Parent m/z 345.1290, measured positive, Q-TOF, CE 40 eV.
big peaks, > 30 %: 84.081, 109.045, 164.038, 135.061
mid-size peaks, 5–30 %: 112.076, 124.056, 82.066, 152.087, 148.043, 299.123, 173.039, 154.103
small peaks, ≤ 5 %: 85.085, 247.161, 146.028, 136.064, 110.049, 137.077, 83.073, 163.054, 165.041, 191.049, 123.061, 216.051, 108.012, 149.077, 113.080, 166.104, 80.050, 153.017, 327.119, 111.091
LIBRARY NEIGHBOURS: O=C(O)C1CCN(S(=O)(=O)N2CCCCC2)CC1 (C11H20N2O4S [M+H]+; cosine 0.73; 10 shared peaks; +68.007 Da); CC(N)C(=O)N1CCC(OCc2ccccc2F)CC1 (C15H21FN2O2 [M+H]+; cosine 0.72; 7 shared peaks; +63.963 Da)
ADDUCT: [M+H]+
NEUTRAL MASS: 344.1206
CANDIDATE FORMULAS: C10H16F4N6O3 (-0.8 ppm), C18H20F4S (-1.3 ppm), C15H21FN2O4S (+3.2 ppm), C12H23ClF2N4OS (-9.3 ppm); 82 CHNOPSFCl formulas within 10 ppm
FORMULA: C15H21FN2O4S
PRECURSOR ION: C15H22FN2O4S+
DIAGNOSTIC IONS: 109.045 = fluorobenzyl, 84.081 = tetrahydropyridinium (piperidine type)
SMILES: O=C(O)C1CCCN(S(=O)(=O)NCCCc2cccc(F)c2)C1
